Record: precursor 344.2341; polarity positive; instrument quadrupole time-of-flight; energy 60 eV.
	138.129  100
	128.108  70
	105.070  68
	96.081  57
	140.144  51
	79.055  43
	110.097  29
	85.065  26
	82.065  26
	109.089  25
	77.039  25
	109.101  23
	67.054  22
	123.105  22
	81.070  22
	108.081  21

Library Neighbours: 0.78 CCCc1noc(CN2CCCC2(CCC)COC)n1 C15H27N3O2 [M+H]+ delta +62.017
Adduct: [M+H]+
Candidate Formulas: C11H31FN7O2P (+2.1 ppm), C20H29N3O2 (+2.5 ppm), C10H27F2N9O2 (+3.6 ppm); 20 CHNOPSFCl formulas within 10 ppm
Formula: C20H29N3O2
Fragments: 140.144 C9H18N+; 138.129 C9H16N+; 128.108 C7H14NO+; 110.097 C7H12N+; 105.070 C8H9+; 96.081 C6H10N+; 85.065 C5H9O+; 79.055 C6H7+
Groups: methoxy; tertiary amine; benzene ring; pyrrolidine
Smiles: C(c1noc(CN2CCCC2(CCC)COC)n1)c1ccccc1C
